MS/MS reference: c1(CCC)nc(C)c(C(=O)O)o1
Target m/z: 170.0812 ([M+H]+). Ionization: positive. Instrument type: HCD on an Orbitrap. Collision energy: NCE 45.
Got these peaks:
mz,intensity
41.038,4
42.034,12
43.018,4
43.041,4
43.054,4
55.018,4
57.070,4
67.041,35
68.049,5
69.057,5
70.065,11
95.036,4
97.052,99
126.091,38
141.042,100
170.081,37
